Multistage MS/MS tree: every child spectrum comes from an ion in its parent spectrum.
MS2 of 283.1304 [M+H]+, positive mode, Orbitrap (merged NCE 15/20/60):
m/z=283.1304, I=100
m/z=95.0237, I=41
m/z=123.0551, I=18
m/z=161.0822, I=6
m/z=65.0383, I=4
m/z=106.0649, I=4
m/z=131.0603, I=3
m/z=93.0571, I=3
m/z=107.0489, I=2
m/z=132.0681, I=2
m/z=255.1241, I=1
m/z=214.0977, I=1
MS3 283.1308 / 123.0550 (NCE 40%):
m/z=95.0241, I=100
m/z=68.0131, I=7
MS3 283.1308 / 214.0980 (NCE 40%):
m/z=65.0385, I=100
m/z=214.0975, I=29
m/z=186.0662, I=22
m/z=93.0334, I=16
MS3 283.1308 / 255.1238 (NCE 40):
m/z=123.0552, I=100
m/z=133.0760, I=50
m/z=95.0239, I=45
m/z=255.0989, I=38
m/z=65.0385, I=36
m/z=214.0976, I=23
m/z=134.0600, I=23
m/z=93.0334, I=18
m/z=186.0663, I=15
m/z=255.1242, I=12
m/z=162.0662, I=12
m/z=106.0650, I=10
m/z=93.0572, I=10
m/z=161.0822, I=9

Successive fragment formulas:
C14H15N6O+, minus C8H8N4 gives C6H7N2O+
C14H15N6O+, minus C2H3N3 gives C12H12N3O+
C14H15N6O+, minus N2 gives C14H15N4O+
Provide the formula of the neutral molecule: C14H14N6O
Deduced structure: CCn1cc(C(=O)Nc2ccc(-n3ccnn3)cc2)cn1
